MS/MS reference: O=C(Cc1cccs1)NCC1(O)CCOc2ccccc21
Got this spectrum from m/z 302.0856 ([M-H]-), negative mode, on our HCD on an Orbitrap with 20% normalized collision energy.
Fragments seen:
#mz  int  Annotation
41.9980  138  CNO-
150.0552  336  C8H8NO2-
178.0865  999  C10H12NO2-
204.0652  185  C11H10NO3-
274.0533  495  C14H12NO3S-
302.0847  911  C16H16NO3S-
